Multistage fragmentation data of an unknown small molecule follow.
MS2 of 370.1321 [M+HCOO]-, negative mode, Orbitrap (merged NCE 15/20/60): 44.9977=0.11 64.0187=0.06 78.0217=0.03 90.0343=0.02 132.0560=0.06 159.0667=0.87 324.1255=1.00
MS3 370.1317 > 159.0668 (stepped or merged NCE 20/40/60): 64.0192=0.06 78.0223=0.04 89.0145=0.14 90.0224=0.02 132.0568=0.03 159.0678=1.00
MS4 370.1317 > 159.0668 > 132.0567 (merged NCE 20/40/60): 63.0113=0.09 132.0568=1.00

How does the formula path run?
C18H17FN5O3- -(C10H10FNO3)-> C8H7N4- -(CHN)-> C7H6N3-
- Formula: C17H16FN5O
- Structure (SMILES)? O=C(NCCc1ccc(F)cc1)c1ccc2nnc(C3CC3)n2n1
